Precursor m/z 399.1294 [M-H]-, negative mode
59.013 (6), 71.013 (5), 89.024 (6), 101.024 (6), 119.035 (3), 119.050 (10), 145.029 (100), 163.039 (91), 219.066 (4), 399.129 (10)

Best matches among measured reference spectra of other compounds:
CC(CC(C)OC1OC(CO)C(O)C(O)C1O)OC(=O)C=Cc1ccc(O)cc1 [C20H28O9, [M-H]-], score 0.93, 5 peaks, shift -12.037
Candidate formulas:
C18H24O10 (-0.7 ppm), C17H25ClF4N2S (+0.9 ppm), C14H27Cl2FN6S (-3.1 ppm); 77 CHNOPSFCl formulas within 5 ppm
Assigned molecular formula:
C18H24O10
Which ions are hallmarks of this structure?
163.039 = coumarate, 59.013 = acetate or sugar cross-ring ion
Which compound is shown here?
Regaloside H
Annotated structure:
O=C(C=Cc1ccc(O)cc1)OC(CO)COC1OC(CO)C(O)C(O)C1O
Genus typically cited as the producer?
Lilium
Which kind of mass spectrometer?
Orbitrap ID-X
Collision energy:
NCE 30%
